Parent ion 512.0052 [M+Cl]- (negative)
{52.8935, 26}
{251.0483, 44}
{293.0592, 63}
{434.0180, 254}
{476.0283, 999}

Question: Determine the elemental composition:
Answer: C20H20BrN3O4S
Question: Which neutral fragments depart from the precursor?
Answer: ClH (hydrogen chloride) to 476.0283
Question: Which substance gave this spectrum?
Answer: N-[4-(3-{[(4-BROMOPHENYL)METHYL]SULFAMOYL}-4-METHYLPHENYL)-3-METHYL-1,2-OXAZOL-5-YL]ACETAMIDE
Question: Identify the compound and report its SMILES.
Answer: CC(=O)Nc1onc(C)c1-c1ccc(C)c(S(=O)(=O)NCc2ccc(Br)cc2)c1
Question: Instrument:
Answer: Orbitrap ID-X
Question: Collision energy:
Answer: NCE 20
